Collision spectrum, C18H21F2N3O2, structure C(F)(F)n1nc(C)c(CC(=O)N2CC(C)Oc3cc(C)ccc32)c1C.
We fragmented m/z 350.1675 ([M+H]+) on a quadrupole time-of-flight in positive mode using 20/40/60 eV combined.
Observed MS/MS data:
S [>30%]: 350.168 [C18H22F2N3O2+] / 159.073 [C7H9F2N2+] / 109.076 [C6H9N2+] | M [5-30%]: 330.162 [C18H21FN3O2+] / 164.107 [C10H14NO+] / 162.092 [C10H12NO+] | W [<5%]: 134.060 [C8H8NO+] / 187.069 [C8H9F2N2O+] / 141.082 [C7H10FN2+] / 139.067 [C7H8FN2+] / 241.134 / 119.056 / 94.065 [C6H8N+] / 242.127 / 310.155 [C18H20N3O2+] / 98.040
